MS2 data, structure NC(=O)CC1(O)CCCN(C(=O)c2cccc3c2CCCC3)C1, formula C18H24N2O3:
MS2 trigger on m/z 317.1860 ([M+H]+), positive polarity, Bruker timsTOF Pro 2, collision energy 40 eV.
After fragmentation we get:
91.0545	14	C7H7+
96.0809	6	C6H10N+
116.0621	4	C9H8+
129.0701	4	C10H9+
131.0862	79	C10H11+
159.0811	100	C11H11O+
Ion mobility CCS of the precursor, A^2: 174.4
